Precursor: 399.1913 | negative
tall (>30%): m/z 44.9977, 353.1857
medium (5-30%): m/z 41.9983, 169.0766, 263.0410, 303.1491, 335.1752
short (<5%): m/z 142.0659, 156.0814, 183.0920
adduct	[M+HCOO]-
neutral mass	354.1943
formula	C21H26N2O3
neutral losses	CH2O2 (formic acid from the adduct) to 353.1857
class	Alkaloids and derivatives > Yohimbine alkaloids
np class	Alkaloids; Tryptophan alkaloids; Yohimbine-like alkaloids
smiles	COC(=O)C1C(O)CCC2CN3CCc4c([nH]c5ccccc45)C3CC21
instrument	Orbitrap ID-X, MSn scans merged into one pseudo-MS2
collision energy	merged NCE 15/20/40/60
